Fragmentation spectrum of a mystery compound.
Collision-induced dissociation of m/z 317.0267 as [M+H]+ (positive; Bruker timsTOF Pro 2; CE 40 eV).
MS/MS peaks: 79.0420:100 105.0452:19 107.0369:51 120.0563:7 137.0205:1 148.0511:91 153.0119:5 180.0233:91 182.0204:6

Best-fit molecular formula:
C14H9ClN4OS
Translate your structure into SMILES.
O=C(Nc1nc(-c2cccc(Cl)c2)ns1)c1ccncc1
